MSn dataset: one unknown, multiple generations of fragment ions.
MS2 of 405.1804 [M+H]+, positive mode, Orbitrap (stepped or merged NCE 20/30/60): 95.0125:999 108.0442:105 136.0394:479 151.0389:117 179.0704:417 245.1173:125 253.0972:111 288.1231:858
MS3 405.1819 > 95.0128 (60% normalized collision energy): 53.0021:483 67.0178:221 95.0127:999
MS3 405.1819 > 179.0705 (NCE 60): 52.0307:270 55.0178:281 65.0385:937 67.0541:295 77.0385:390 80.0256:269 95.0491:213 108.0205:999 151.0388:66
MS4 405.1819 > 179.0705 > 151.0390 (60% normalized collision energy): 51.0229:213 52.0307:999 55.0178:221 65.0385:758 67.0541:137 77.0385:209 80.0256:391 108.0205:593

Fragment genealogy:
C24H25N2O4+ -(C19H22N2O2)-> C5H3O2+
Q: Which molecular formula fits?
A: C24H24N2O4
Q: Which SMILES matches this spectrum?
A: CCOc1ccc(C(CNC(=O)c2ccco2)c2c[nH]c3ccccc23)cc1OC
